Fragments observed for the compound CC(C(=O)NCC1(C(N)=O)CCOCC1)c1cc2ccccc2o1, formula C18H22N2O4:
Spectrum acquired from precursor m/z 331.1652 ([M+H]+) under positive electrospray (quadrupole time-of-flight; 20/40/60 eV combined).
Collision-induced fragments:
Large [> 30 %]: 314.1391 [C18H20NO4+],286.1446 [C17H20NO3+],145.0654 [C10H9O+]
Medium [5–30 %]: 256.1345 [C16H18NO2+],190.0878 [C11H12NO2+],117.0704 [C9H9+],115.0547 [C9H7+],114.0912 [C6H12NO+],97.0654 [C6H9O+],96.0806 [C6H10N+],91.0547 [C7H7+]
Small [≤ 5 %]: 256.1516,202.0876 [C12H12NO2+],173.0590 [C11H9O2+],147.0812 [C10H11O+],94.0663 [C6H8N+],84.0808 [C5H10N+]
CCS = 177.2
